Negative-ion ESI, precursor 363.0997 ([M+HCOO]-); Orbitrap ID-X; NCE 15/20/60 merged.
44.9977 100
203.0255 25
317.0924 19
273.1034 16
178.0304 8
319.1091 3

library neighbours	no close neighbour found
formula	C16H15FN2O4
fragments	319.1091 C16H16FN2O4-, 273.1034 C15H14FN2O2-, 44.9977 CHO2-
class	Quinolines and derivatives / Quinoline carboxylic acids
groups	carboxylic acid; primary amine; benzene ring; pyridine; aryl fluoride
smiles	CC1COc2c(C3(N)CC3)c(F)cc3c(=O)c(C(=O)O)cn1c23
name	Pazufloxacin
